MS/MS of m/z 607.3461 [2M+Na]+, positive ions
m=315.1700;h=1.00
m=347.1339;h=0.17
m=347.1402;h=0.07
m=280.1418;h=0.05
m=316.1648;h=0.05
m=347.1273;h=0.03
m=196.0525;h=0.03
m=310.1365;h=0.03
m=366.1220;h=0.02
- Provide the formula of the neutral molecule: C16H24N2O3
- Instrument: Bruker timsTOF Pro 2
- Energy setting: 40 eV
- Collision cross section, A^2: 242.7
